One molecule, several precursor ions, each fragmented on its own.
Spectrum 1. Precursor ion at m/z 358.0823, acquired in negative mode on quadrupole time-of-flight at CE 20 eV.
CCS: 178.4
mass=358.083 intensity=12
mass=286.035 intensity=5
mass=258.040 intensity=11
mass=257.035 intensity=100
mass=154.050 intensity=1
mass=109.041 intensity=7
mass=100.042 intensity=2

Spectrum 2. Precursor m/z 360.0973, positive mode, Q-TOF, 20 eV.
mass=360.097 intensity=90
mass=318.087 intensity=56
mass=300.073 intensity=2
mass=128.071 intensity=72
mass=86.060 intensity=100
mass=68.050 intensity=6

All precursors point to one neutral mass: 359.0896 from 358.0823 as [M-H]-; 359.0900 from 360.0973 as [M+H]+.
Formula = C15H13F4N3O3
Fragments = from the [M-H]- precursor, 257.035 C11H5F4N2O-, 109.041 C5H5N2O-
Smiles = CC(=O)N1CC(O)CC1c1nc(-c2cc(F)ccc2C(F)(F)F)no1
